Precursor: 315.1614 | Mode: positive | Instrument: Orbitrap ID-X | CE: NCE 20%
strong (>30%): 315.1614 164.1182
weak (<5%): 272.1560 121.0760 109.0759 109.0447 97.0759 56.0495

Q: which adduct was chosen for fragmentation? [M+H]+. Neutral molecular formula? C17H19FN4O. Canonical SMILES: O=C(NCc1ccc(F)cc1)N1CCn2nc(C3CC3)cc2C1.
